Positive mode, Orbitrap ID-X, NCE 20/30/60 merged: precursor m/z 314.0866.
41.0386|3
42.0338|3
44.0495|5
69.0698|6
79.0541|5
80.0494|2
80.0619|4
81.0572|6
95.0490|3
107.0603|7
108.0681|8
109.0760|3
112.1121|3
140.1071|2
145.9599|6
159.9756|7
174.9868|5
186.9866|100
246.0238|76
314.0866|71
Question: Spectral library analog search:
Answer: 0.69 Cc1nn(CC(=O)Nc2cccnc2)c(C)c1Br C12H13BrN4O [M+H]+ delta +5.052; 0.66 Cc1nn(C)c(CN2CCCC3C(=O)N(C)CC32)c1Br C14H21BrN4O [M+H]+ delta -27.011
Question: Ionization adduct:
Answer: [M+H]+
Question: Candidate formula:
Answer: C13H20BrN3O
Question: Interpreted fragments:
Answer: 246.0238 C8H13BrN3O+; 186.9866 C6H8BrN2+; 108.0681 C6H8N2+; 107.0603 C6H7N2+; 69.0698 C5H9+
Question: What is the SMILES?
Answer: Cc1nn(CC(=O)N(C)C2CCCC2)c(C)c1Br
